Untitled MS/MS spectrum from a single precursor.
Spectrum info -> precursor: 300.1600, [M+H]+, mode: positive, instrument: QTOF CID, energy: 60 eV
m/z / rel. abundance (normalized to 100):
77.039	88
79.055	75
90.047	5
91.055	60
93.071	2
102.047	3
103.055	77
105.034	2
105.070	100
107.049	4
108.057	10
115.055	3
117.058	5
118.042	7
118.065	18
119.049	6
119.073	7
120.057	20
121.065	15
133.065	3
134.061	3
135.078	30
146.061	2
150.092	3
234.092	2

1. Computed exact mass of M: 299.1521
2. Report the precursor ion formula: C18H22NO3+
3. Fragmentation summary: 105.070 C8H9+, 103.055 C8H7+, 91.055 C7H7+, 79.055 C6H7+, 77.039 C6H5+
4. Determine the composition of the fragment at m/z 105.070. C8H9+
5. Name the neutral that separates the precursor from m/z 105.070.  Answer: C10H13NO3
6. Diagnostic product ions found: 91.055 = benzyl/tropylium, 77.039 = phenyl
7. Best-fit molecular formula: C18H21NO3
8. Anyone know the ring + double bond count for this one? 9
9. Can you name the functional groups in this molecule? amide; methoxy; benzene ring
10. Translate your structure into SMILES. COc1ccccc1CCNC(=O)C(OC)c1ccccc1
